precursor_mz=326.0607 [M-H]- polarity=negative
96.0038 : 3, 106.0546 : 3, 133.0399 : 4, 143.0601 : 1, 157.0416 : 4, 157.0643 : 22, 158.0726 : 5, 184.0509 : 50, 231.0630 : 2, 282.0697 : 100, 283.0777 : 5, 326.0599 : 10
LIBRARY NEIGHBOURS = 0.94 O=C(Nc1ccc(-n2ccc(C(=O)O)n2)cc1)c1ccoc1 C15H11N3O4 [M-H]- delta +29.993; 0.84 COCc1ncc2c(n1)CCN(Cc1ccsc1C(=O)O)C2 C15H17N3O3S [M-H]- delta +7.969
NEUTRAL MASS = 327.0678
FORMULA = C16H13N3O3S
FRAGMENTS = 282.0697 C15H12N3OS-, 184.0509 C10H6N3O-, 158.0726 C9H8N3-, 157.0416 C9H5N2O-
SMILES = O=C(Cc1cccs1)Nc1ccc(-n2ccc(C(=O)O)n2)cc1
INSTRUMENT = Bruker timsTOF Pro 2
COLLISION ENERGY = 20/40/60 eV combined
CCS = 194.0
